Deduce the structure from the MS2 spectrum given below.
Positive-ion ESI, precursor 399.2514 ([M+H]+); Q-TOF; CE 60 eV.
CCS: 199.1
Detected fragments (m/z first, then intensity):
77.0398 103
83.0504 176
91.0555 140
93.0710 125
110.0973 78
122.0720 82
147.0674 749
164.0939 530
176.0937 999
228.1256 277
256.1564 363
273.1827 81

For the [M+H]+ case the neutral comes to 399.2514 - 1.0073 = 398.2441 Da.
55 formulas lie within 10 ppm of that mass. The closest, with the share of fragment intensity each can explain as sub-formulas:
C18H31FN6O3 -0.1 ppm, 98%
C19H35N4O3P -1.4 ppm, 100%
C21H30N6O2 +2.8 ppm, 100%
C20H34N2O6 +6.1 ppm, 93%
Tie-break: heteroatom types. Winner C21H30N6O2 (+2.8 ppm, RDBE 10); runner-up C19H35N4O3P needs more element kinds.
Can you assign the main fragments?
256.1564 C14H18N5+, loss of C7H13NO2
228.1256 C12H14N5+, loss of C9H17NO2
176.0937 C8H10N5+, loss of C13H21NO2
164.0939 C7H10N5+, loss of C14H21NO2
147.0674 C7H7N4+, loss of C14H24N2O2
91.0555 C7H7+, loss of C14H24N6O2
83.0504 C5H7O+, loss of C16H24N6O
Note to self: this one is Cc1nc(N2CCC3(NC(=O)CC4CCOCC4)CCCC23)c2cnn(C)c2n1, C21H30N6O2.
